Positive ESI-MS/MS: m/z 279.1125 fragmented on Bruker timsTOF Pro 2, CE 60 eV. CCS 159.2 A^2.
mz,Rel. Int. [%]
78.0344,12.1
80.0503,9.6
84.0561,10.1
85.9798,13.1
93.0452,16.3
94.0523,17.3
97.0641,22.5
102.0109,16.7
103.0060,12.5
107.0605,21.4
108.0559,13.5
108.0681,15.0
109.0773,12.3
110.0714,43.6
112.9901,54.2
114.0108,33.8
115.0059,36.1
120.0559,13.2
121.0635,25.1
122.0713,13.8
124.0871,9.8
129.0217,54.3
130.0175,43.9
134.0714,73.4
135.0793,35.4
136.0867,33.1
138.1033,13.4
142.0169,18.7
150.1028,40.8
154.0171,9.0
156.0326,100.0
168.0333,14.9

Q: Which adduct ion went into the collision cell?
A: [M+H]+
Q: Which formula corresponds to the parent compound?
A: C12H15ClN6
Q: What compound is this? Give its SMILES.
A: Cn1cnnc1C1CCCN(c2ncc(Cl)cn2)C1
